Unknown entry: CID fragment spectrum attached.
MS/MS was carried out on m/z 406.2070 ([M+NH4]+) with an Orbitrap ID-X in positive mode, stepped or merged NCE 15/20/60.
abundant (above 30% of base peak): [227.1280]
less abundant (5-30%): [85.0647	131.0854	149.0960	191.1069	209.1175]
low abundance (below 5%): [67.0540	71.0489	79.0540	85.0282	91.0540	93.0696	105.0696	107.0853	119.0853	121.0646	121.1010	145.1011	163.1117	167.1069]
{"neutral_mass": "388.1733", "formula": "C18H28O9", "rdbe": "5", "class": "Lipids and lipid-like molecules > Fatty Acyls > Fatty acyl glycosides", "np_class": "Fatty acids; Fatty acyl glycosides", "groups": "carboxylic acid, ketone, alcohol, glycoside", "smiles": "O=C(O)CC1CCC(=O)C1CC=CCCOC1OC(CO)C(O)C(O)C1O", "reported_from": "Solanum tuberosum, Origanum vulgare, Origanum dictamnus, Breynia vitis-idaea, among others"}
